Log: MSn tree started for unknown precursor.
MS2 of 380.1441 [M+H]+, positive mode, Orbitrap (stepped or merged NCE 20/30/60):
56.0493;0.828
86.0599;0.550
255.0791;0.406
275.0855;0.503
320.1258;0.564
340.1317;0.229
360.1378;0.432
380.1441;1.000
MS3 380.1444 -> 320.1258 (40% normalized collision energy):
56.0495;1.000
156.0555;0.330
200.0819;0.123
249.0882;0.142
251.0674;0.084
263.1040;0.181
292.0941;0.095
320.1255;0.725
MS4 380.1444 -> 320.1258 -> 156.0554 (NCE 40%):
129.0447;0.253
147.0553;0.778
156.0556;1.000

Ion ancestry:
C16H17F3N7O+ -(F3H3)-> C16H14N7O+
Neutral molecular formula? C16H16F3N7O. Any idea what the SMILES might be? N#Cc1cnc(Nc2cc(NCC3CNCCO3)c(C(F)(F)F)cn2)cn1.
